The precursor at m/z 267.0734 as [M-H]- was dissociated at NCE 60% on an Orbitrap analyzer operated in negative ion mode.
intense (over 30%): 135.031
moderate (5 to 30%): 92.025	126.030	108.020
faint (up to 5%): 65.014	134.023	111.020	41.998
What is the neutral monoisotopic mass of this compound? 268.0808. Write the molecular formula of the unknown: C10H12N4O5. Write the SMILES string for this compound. O=c1nc[nH]c2c1ncn2C1OC(CO)C(O)C1O. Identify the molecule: inosine.
